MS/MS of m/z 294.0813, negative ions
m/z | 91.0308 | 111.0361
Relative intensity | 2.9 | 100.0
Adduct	[M+Cl]-
Formula	C14H14FN3O
Precursor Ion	C14H14ClFN3O-
Smiles	c1cccc(C(C)NC(=O)Nc2ccncc2F)c1
Instrument	Bruker timsTOF Pro 2
Collision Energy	60 eV
Ccs	232.2
